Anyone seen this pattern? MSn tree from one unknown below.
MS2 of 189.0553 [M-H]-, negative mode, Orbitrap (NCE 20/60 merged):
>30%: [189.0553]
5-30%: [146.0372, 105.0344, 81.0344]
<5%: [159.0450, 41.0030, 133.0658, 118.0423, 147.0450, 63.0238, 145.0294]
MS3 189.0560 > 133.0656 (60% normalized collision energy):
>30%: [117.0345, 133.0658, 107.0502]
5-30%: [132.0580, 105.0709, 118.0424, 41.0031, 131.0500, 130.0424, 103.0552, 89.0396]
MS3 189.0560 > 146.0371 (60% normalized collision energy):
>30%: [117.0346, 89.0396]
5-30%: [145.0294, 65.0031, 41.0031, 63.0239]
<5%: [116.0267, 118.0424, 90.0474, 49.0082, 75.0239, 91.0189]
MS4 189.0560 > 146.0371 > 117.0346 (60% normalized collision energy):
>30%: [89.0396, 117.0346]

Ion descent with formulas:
C11H9O3- -(C2O2)-> C9H9O-
C11H9O3- -(C2H3O)-> C9H6O2- -(CHO)-> C8H5O-
What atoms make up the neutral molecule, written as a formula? C11H10O3
What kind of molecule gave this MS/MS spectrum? Isocoumarins and derivatives
Structure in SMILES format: Cc1cc2c(C)cc(O)cc2c(=O)o1
